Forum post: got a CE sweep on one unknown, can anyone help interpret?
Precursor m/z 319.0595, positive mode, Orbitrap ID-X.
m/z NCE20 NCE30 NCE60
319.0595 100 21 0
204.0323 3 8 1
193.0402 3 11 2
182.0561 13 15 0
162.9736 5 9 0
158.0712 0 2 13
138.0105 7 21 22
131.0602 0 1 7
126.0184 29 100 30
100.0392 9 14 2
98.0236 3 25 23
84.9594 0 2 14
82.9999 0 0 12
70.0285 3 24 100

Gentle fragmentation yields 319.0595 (C14H12ClN4O3+) as the main ion, while stronger fragmentation makes 70.0285 (C3H4NO+) the main ion.
- Precursor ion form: [M+H]+
- For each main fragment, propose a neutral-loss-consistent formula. 158.0712 C9H8N3+, 126.0184 C5H4NO3+, 100.0392 C4H6NO2+, 98.0236 C4H4NO2+, 70.0285 C3H4NO+
- Which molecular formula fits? C14H11ClN4O3
- SMILES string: COc1cc(C(=O)Nc2cnn(-c3ccccc3Cl)c2)on1
